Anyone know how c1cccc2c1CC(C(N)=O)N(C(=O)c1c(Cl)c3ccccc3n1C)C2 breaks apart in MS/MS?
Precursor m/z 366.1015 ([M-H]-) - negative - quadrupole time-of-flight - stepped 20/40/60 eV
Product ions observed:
[158.0622,0.11]
[164.0267,0.87]
[183.0575,0.04]
[201.0677,1.00]
Collision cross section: 186.6
